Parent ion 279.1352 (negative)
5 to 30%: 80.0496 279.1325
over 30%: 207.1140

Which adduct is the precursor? [M-H]-. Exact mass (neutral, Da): 280.1423. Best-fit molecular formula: C14H20N2O4. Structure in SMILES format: Cn1cccc1C(=O)N(CCC(=O)O)C1CCOCC1. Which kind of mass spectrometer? Bruker timsTOF Pro 2. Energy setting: stepped 20/40/60 eV. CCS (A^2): 176.9.
